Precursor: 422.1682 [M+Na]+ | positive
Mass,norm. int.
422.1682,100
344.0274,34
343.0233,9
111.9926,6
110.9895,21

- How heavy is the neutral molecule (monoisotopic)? 399.1794
- Formulas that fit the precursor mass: C21H25N3O5 (-1.1 ppm), C16H25F4N3O4 (+2.2 ppm), C15H34N3O3PS2 (+2.7 ppm), C11H26ClF4N7O2 (+4.3 ppm); 42 CHNOPSFCl formulas within 5 ppm
- Predicted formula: C21H25N3O5
- Exercise: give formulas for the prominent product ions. 111.9926 C6HNaO+
- Identify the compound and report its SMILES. COc1cccc(NC(=O)Nc2ccc3c(c2)N(C)C(=O)C(C)(C)CO3)c1OC
- Instrument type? Orbitrap ID-X
- Which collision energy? merged NCE 20/45/60
